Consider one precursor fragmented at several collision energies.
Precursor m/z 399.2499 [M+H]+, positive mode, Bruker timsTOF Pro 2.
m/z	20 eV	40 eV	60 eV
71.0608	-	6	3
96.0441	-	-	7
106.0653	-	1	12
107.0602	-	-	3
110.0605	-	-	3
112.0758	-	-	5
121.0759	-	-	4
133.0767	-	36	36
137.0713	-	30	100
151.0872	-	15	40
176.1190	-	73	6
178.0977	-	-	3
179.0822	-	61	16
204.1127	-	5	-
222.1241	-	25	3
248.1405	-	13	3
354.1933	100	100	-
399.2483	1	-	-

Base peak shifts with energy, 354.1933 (C19H24N5O2+) first, then 137.0713 (C7H9N2O+) at the top of the ramp.
1. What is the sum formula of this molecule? C21H30N6O2
2. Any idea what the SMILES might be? Cc1nc(C)c(CCC(=O)N2CCN(c3ccc(CN(C)C)cn3)CC2)c(=O)[nH]1
